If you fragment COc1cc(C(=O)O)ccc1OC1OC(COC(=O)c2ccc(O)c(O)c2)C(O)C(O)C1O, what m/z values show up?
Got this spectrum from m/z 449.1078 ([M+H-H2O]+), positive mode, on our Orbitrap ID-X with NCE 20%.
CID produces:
147.043   0.20
287.054   0.10
287.090   0.08
329.065   0.30
353.065   0.08
383.077   0.09
413.086   0.22
431.097   0.36
449.107   1.00
